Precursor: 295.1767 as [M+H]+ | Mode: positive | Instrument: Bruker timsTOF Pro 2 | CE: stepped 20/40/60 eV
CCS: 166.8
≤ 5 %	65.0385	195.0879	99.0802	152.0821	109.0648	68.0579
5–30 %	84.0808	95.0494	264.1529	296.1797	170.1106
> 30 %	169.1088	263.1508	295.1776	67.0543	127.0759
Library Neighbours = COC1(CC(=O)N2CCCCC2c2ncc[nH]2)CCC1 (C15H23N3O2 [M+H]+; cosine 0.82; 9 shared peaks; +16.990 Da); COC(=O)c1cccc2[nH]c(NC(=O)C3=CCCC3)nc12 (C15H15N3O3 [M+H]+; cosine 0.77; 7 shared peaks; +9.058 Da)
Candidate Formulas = C14H22N4O3 (+0.8 ppm), C14H30O2S2 (+2.4 ppm), C12H19FN8 (-7.6 ppm); 15 CHNOPSFCl formulas within 10 ppm
Formula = C14H22N4O3
Smiles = COC1CCC(C(=O)N2CCC(n3cn[nH]c3=O)CC2)C1
Name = 4-[1-(3-methoxycyclopentanecarbonyl)piperidin-4-yl]-4,5-dihydro-1H-1,2,4-triazol-5-one
